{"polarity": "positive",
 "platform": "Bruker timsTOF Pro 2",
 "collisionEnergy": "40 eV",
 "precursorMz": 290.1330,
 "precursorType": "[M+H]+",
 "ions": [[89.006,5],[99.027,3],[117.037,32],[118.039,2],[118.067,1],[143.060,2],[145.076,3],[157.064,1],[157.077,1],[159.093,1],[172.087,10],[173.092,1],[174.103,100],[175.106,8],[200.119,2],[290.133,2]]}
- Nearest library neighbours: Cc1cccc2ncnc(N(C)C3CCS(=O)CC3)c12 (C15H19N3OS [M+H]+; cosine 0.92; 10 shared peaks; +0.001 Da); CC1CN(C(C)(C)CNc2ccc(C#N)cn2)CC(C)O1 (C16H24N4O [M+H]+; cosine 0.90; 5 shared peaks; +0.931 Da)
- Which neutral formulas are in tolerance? C10H14F3N7 (-1.9 ppm), C12H17F6N (-2.8 ppm), C15H19N3OS (+2.9 ppm), C8H16FN9S (+8.2 ppm); 27 CHNOPSFCl formulas within 10 ppm
- Elemental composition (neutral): C15H19N3OS
- Assigned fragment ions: 174.103 C10H12N3+; 172.087 C10H10N3+; 117.037 C5H9OS+
- Structure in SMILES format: Cc1cccc2c(N(C)C3CCS(=O)CC3)ncnc12
- Name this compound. 4-[methyl(8-methylquinazolin-4-yl)amino]-1lambda4-thian-1-one
